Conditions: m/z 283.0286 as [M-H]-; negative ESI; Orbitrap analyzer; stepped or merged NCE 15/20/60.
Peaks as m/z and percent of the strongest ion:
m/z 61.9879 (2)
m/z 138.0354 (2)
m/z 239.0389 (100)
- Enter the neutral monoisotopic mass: 284.0364
- Composition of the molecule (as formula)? C12H10ClFN2O3
- Which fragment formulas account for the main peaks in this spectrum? 239.0389 C11H9ClFN2O-
- Detected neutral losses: CO2 (carbon dioxide) to 239.0389
- Can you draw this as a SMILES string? O=C(O)C1=NN(Cc2ccc(F)cc2Cl)C(=O)CC1
